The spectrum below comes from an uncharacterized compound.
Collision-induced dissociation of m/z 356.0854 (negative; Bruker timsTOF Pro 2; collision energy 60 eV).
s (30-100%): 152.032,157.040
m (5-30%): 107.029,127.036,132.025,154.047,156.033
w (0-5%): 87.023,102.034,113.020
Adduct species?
[M-H]-
Neutral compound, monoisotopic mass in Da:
357.0925
State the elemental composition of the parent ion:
C18H12F2N3O3-
What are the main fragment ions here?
157.040 C9H5N2O-; 156.033 C9H4N2O-; 154.047 C8H6F2N-; 152.032 C8H4F2N-; 132.025 C8H3FN-; 127.036 C7H5F2-; 107.029 C7H4F-
Propose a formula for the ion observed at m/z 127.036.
C7H5F2-
Neutral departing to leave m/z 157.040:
C9H7F2NO2
Elemental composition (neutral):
C18H13F2N3O3
Sum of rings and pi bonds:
13
Which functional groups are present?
amide, benzene ring, pyrimidine, aryl fluoride
Annotation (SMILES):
O=C(Cn1c(=O)[nH]c2ccccc2c1=O)N1CCc2c(F)cc(F)cc21
